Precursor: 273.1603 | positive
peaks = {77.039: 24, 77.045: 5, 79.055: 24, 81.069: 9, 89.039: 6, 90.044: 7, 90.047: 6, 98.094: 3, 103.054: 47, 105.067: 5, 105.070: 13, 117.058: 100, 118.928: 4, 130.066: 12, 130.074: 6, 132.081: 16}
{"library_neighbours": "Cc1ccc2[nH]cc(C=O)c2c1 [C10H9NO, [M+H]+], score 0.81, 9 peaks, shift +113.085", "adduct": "[M+H]+", "candidate_formulas": "C9H20N8S (-0.5 ppm), C7H22FN6O2P (+1.6 ppm), C16H20N2O2 (+2.0 ppm), C11H20F4N2O (+6.8 ppm); 13 CHNOPSFCl formulas within 10 ppm", "formula": "C16H20N2O2", "smiles": "Cc1ccc2[nH]c(C(=O)NC3CCC(O)CC3)cc2c1", "instrument": "Bruker timsTOF Pro 2", "collision_energy": "60 eV", "ccs": "171.4"}
